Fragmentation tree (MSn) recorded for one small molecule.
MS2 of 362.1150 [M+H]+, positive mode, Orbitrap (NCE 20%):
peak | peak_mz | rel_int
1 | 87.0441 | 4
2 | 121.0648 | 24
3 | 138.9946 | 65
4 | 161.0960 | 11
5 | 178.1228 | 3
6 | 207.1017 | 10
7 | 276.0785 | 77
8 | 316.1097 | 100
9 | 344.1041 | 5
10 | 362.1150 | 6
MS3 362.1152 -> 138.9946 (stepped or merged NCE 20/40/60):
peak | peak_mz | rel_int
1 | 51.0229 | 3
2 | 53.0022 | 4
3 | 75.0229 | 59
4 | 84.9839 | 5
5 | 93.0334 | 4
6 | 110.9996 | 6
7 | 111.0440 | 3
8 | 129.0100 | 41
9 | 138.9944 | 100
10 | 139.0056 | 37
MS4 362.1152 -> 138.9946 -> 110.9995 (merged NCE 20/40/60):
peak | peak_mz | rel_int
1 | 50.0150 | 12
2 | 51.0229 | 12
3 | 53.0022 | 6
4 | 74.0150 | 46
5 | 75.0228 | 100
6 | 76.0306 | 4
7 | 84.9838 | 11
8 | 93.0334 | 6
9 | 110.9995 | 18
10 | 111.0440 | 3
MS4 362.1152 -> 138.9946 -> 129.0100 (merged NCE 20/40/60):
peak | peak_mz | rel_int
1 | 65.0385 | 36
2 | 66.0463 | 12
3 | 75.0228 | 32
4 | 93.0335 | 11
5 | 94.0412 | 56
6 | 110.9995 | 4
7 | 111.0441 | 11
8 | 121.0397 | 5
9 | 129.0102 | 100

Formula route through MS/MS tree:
C19H21ClNO4+ -(C12H17NO3)-> C7H4ClO+ -(CO)-> C6H4Cl+
{"formula": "C19H20ClNO4", "class": "Benzenoids > Benzene and substituted derivatives > Phenoxyacetic acid derivatives", "smiles": "CC(C)(Oc1ccc(CCNC(=O)c2ccc(Cl)cc2)cc1)C(=O)O", "name": "bezafibrate"}
